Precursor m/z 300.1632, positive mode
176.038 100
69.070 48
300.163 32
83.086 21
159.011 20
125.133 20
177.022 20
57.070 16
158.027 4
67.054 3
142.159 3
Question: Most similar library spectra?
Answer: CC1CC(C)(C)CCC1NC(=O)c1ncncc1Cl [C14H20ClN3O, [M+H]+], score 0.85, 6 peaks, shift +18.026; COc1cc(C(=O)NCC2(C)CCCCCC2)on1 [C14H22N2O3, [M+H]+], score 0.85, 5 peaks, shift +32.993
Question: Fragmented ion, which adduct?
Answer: [M+H]+
Question: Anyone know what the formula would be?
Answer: C15H25NO3S
Question: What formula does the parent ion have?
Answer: C15H26NO3S+
Question: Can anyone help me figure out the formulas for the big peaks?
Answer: 176.038 C6H10NO3S+; 159.011 C6H7O3S+; 158.027 C6H8NO2S+; 125.133 C9H17+; 83.086 C6H11+; 69.070 C5H9+; 57.070 C4H9+
Question: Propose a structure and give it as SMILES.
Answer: CCC(NC(=O)CC1C=CS(=O)(=O)C1)C1CCCCC1
Question: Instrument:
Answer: Orbitrap ID-X
Question: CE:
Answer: NCE 20%
